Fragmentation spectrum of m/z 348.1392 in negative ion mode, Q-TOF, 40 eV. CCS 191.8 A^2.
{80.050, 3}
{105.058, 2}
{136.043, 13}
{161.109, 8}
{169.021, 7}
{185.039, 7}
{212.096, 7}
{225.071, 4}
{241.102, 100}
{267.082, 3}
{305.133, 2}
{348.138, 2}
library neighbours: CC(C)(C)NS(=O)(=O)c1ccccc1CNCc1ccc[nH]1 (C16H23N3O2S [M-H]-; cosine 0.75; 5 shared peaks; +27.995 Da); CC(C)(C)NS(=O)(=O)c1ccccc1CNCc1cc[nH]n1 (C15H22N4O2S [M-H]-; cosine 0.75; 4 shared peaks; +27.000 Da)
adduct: [M-H]-
formula: C17H23N3O3S
fragments: 241.102 C11H17N2O2S-; 169.021 C7H7NO2S-; 136.043 C4H10NO2S-
smiles: Cc1ccc(NC(=O)c2[nH]ccc2C)cc1S(=O)(=O)NC(C)(C)C
